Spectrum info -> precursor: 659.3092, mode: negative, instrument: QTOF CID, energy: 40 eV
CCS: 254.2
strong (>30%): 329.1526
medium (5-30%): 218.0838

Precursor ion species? [2M-H]-. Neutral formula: C18H22N2O4. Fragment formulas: 329.1526 C18H21N2O4-, 218.0838 C12H12NO3-. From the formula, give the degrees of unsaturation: 9. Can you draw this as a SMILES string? Cc1cccc(CC(CNC(=O)C2(C#N)CCOCC2)C(=O)O)c1.
